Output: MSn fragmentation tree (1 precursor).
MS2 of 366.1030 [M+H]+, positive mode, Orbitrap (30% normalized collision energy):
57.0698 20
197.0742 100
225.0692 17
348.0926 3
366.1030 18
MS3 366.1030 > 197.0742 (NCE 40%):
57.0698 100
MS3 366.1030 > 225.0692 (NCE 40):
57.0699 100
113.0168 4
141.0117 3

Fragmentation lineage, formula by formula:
C17H21ClN3O2S+ -(C8H8ClNO)-> C9H13N2OS+
C17H21ClN3O2S+ -(C7H8ClN)-> C10H13N2O2S+
Formula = C17H20ClN3O2S
Name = N-(4-{[(3-chloro-4-methylphenyl)carbamoyl]methyl}-1,3-thiazol-2-yl)-2,2-dimethylpropanamide
Smiles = Cc1ccc(NC(=O)Cc2csc(NC(=O)C(C)(C)C)n2)cc1Cl
